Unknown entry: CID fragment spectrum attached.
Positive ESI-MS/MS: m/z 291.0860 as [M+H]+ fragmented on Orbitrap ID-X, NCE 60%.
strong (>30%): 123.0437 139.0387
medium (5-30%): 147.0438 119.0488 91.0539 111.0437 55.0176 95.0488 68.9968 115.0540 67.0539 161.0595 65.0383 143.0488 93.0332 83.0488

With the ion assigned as [M+H]+, the free molecule has mass 291.0860 - 1.0073 = 290.0787.
Entry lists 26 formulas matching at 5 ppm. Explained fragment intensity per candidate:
C15H14O6 -1.1 ppm, 100%
C9H15N4O5P +2.5 ppm, 100%
C8H11FN6O5 +4.2 ppm, 100%
Coverage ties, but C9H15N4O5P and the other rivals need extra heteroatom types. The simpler C15H14O6 is right (-1.1 ppm; RDBE 9).
Major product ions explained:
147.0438 C9H7O2+, loss of C6H8O4
139.0387 C7H7O3+, loss of C8H8O3
123.0437 C7H7O2+, loss of C8H8O4
119.0488 C8H7O+, loss of C7H8O5
111.0437 C6H7O2+, loss of C9H8O4
91.0539 C7H7+, loss of C8H8O6; benzyl/tropylium
55.0176 C3H3O+, loss of C12H12O5
Candidate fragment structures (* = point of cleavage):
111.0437 *c1ccc(O)c(O)c1
Verdict: (+)-catechin, formula C15H14O6, SMILES Oc1cc(O)c2c(c1)OC(c1ccc(O)c(O)c1)C(O)C2.
Because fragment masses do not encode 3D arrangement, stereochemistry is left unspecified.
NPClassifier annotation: Shikimates and Phenylpropanoids; Flavonoids; Flavan-3-ols
